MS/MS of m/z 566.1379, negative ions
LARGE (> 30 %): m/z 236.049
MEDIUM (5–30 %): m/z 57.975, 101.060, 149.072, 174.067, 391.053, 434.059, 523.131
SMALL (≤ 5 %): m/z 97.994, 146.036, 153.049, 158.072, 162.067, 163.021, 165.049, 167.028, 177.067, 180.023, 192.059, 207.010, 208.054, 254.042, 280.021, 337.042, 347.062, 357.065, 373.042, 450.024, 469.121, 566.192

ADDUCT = [M-H]-
FORMULA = C23H29N5O8S2
PRECURSOR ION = C23H28N5O8S2-
FRAGMENTS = 523.131 C22H27N4O7S2-, 101.060 C5H9O2-, 57.975 CNS-
GROUPS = ester; amide; lactam; carbamate; thioether; thiazole
NAME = Cefcapene pivoxil
SMILES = CCC=C(C(=O)NC1C(=O)N2C(C(=O)OCOC(=O)C(C)(C)C)=C(COC(N)=O)CSC12)c1csc(N)n1
INSTRUMENT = Orbitrap ID-X
COLLISION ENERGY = NCE 15/20/60 merged
